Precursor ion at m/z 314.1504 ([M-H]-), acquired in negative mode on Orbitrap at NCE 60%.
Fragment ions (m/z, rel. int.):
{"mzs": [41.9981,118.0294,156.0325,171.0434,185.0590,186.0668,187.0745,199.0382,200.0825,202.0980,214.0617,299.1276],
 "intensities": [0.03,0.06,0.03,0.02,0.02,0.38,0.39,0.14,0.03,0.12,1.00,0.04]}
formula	C17H21N3O3
smiles	O=C(Nc1cc(-c2cccc(OC)c2)nn1C)C1CCOCC1
